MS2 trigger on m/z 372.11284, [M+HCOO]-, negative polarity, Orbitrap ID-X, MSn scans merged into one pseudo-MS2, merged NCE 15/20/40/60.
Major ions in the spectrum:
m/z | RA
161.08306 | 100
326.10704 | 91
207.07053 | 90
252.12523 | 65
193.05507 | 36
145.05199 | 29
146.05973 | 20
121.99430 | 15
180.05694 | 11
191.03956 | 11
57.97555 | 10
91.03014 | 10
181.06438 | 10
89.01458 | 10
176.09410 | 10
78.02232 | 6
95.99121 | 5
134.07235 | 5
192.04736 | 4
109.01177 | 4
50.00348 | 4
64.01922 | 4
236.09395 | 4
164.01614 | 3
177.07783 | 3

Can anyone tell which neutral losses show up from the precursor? CH2O2 (formic acid from the adduct) to 326.10704
Candidate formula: C16H17N5OS
Identify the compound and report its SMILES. CC(C)c1nnc2ccc(SCC(=O)Nc3ccccc3)nn12
